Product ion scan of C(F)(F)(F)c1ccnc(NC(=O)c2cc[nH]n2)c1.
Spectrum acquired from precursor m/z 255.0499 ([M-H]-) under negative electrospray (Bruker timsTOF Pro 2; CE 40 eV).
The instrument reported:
ABUNDANT at m/z 161.0332 [C6H4F3N2-].
LESS ABUNDANT at m/z 134.0219 / 185.0329.
LOW ABUNDANCE at m/z 141.0268 [C6H3F2N2-] / 145.0211.
